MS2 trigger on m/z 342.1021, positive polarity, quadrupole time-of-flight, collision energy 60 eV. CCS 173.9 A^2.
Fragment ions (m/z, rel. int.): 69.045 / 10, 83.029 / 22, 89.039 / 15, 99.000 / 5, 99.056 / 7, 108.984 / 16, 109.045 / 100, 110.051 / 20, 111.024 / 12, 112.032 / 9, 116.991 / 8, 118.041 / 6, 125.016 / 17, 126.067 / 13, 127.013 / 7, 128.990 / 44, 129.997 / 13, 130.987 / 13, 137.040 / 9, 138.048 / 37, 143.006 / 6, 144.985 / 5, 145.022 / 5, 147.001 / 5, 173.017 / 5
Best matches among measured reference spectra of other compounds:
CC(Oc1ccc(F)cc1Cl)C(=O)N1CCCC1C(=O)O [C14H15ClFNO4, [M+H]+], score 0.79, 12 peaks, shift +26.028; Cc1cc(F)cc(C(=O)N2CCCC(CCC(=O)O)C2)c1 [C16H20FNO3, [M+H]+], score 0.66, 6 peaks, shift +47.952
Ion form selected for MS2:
[M+H]+
Uncharged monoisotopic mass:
341.0942
Formulas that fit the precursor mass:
C15H17ClFN3O3 (+1.7 ppm), C13H13F2N5O4 (+3.7 ppm), C10H20ClN5O4S (+7.0 ppm); 77 CHNOPSFCl formulas within 10 ppm
Top-ranked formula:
C15H17ClFN3O3
Fragment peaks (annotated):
128.990 C6H3ClF+; 109.045 C7H6F+; 83.029 C5H4F+
Peaks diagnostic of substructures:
125.016 = chlorobenzyl; 109.045 = fluorobenzyl
Structure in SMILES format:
CCc1noc(CN(C)C(=O)C(C)Oc2ccc(F)cc2Cl)n1
So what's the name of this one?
2-(2-chloro-4-fluorophenoxy)-N-[(3-ethyl-1,2,4-oxadiazol-5-yl)methyl]-N-methylpropanamide
